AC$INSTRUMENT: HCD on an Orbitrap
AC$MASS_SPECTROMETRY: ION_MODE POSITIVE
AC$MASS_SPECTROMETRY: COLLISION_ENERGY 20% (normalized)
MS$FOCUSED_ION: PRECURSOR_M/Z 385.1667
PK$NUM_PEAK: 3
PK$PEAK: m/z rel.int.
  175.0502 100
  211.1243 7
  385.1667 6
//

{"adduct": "[M+H]+", "formula": "C20H21FN4O3", "fragments": "211.1243 C11H16FN2O+; 175.0502 C9H7N2O2+", "smiles": "c1cc2[nH]c(=O)n(C)c2cc1C(=O)N1CCN(c2ccc(F)cc2OC)CC1", "name": "6-[4-(4-fluoro-2-methoxyphenyl)piperazine-1-carbonyl]-1-methyl-2,3-dihydro-1H-1,3-benzodiazol-2-one"}
